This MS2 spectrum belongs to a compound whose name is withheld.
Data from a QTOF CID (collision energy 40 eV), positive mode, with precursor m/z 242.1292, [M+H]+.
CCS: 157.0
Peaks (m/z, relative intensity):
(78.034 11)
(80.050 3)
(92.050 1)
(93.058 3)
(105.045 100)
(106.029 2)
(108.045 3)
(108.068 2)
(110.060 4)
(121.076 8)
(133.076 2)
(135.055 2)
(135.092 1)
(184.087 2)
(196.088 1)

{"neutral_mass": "241.1215", "precursor_ion": "C14H16N3O+", "formula": "C14H15N3O", "smiles": "CCN(C(=O)c1cccnc1)c1cccnc1C"}
